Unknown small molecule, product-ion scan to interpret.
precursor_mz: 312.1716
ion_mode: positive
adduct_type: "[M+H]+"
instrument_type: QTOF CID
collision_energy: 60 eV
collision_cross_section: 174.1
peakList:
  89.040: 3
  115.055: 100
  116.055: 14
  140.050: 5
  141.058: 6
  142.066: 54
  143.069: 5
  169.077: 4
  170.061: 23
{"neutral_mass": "311.1634", "precursor_ion": "C18H22N3O2+", "fragments": "170.061 C11H8NO+; 142.066 C10H8N+; 141.058 C10H7N+", "formula": "C18H21N3O2", "rdbe": "10", "smiles": "Cc1ccc2cccc(C(=O)NC3CCN(C(C)C)C3=O)c2n1"}
